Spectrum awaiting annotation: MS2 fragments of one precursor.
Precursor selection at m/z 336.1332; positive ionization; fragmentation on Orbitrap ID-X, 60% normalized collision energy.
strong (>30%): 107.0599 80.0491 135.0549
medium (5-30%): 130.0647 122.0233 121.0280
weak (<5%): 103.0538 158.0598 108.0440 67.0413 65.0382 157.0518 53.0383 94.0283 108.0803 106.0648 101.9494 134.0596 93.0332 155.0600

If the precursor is [M+H]+, then M = 336.1332 - 1.0073 = 335.1259 Da.
For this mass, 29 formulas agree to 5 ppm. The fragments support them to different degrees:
C13H18N7O2P -0.1 ppm, 99%
C12H14FN9O2 +1.4 ppm, 99%
C9H15F2N9O3 -2.0 ppm, 99%
C19H17N3O3 -3.2 ppm, 99%
C10H19FN7O3P -3.5 ppm, 99%
Tied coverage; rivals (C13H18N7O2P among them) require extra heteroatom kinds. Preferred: C19H17N3O3, -3.2 ppm, RDBE 13.
Interpretation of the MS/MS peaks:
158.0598 C10H8NO+, loss of C9H10N2O2
135.0549 C7H7N2O+, loss of C12H11NO2
122.0233 C6H4NO2+, loss of C13H14N2O
121.0280 C7H5O2+, loss of C12H13N3O
108.0440 C6H6NO+, loss of C13H12N2O2
107.0599 C6H7N2+, loss of C13H11NO3
80.0491 C5H6N+, loss of C14H12N2O3
67.0413 C4H5N+, loss of C15H13N2O3
65.0382 C5H5+, loss of C14H13N3O3
Candidate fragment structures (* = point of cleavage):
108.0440 *CC(=N*)c1ccco1
Identification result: 3,5-di(2-furyl)-N-(4-methylphenyl)-4,5-dihydro-1H-pyrazole-1-carboxamide (C19H17N3O3) with SMILES c1(NC(=O)N2N=C(c3ccco3)CC2c2ccco2)ccc(C)cc1.
